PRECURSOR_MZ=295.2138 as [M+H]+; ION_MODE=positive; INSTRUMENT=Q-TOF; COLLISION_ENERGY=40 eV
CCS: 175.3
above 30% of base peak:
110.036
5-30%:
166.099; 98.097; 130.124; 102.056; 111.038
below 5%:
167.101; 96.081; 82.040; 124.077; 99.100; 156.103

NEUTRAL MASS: 294.2056
PRECURSOR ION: C15H27N4O2+
FORMULA: C15H26N4O2
RDBE: 5
GROUPS: methoxy, urea, piperidine, pyrazole
SMILES: COCC1CCCN(C(=O)Nc2cnn(CC(C)C)c2)C1
